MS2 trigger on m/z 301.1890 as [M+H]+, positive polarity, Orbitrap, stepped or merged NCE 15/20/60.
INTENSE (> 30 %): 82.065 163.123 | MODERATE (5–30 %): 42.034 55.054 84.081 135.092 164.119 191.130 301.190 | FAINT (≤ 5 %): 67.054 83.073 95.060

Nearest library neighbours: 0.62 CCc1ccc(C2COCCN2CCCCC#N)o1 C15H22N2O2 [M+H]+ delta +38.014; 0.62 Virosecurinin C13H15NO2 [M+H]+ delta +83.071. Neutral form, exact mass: 300.1811. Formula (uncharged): C14H20N8. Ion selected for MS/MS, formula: C14H21N8+. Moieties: tertiary amine, pyrrolidine. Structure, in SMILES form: c1c(C2CC2)nnn1C1CCN(Cc2nnnn2C2CC2)C1.
